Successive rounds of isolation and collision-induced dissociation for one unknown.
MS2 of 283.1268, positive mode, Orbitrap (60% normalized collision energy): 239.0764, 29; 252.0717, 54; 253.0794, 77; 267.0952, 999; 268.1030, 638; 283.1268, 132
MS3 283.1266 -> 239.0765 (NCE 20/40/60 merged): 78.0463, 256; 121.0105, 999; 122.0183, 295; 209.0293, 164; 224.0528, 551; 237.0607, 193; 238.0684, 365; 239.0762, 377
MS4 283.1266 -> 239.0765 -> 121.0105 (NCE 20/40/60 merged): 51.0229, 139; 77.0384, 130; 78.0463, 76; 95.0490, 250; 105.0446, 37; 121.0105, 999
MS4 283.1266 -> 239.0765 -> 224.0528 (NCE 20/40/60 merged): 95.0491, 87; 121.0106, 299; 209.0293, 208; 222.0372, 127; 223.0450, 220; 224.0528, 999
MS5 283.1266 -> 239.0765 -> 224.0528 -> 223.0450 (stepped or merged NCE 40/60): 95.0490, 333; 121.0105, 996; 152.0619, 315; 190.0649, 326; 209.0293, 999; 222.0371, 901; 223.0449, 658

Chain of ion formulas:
C17H19N2S+ -(C2H6N)-> C15H13NS+ -(CH3)-> C14H10NS+ -(H)-> C14H9NS+
1. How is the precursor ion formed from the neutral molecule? [M]+
2. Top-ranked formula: C17H19N2S+
3. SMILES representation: Cc1ccc2c(c1)sc(-c1ccc(N(C)C)cc1)[n+]2C
